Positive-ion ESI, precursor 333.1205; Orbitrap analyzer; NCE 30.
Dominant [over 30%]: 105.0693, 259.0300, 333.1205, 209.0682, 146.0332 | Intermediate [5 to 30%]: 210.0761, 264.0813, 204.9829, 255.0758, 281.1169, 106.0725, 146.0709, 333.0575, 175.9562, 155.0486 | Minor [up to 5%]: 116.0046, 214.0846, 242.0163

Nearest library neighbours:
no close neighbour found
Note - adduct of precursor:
[M+Na]+
What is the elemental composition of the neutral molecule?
C18H18N2O3
Determine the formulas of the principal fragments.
210.0761 C11H11N2NaO+; 209.0682 C11H10N2NaO+; 155.0486 C11H7O+; 146.0332 C7H7NaO2+; 105.0693 C8H9+
Substructure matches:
methoxy; urea; benzene ring; alkyne
Structure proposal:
COc1ccccc1OCC#CCNC(=O)Nc1ccccc1
